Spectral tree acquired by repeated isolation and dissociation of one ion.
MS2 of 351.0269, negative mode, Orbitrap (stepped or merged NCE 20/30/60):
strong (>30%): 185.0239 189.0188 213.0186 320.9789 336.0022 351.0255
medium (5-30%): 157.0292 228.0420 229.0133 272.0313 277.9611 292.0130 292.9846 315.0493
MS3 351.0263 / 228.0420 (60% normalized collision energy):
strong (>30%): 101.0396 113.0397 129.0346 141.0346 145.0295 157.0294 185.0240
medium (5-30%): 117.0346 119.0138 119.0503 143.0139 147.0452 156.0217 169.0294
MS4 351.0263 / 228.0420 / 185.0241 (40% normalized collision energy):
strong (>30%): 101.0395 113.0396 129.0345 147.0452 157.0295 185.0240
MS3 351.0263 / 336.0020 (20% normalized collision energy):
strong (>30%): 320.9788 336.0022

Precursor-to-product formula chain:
C16H12ClO7-, minus C3H4ClO3 gives C13H8O4-, minus C2H3O gives C11H5O3-
C16H12ClO7-, minus CH3 gives C15H9ClO7-
Adduct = [M-H]-
Formula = C16H13ClO7
Smiles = COC1=C(Cl)C(C)(O)c2c(oc(=O)c3c(O)cc(OC)cc23)C1=O
Name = (1R)-2-chloro-1,7-dihydroxy-3,9-dimethoxy-1-methylbenzo[c]chromene-4,6-dione
